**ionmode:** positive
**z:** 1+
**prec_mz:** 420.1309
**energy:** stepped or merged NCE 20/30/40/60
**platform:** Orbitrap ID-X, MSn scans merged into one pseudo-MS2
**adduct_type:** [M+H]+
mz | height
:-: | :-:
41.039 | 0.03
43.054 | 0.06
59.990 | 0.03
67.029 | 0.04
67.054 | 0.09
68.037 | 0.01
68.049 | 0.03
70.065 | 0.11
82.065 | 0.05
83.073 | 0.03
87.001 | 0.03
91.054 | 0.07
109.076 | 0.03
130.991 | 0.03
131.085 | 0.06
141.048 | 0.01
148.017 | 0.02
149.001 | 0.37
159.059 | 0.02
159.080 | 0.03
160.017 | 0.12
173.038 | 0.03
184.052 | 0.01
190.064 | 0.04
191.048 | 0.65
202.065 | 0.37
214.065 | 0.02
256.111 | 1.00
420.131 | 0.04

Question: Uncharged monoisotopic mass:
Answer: 419.1239
Question: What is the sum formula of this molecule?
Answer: C16H20F3N5O3S
Question: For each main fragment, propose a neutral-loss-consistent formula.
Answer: 256.111 C11H18N3O2S+; 202.065 C7H12N3O2S+; 160.017 C4H6N3O2S+
Question: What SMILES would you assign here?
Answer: FC(F)(F)c1ccnc(OC2CCN(S(=O)(=O)c3cn(C(C)C)cn3)CC2)n1
Question: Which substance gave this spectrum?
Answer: 2-[(1-{[1-(propan-2-yl)-1H-imidazol-4-yl]sulfonyl}piperidin-4-yl)oxy]-4-(trifluoromethyl)pyrimidine
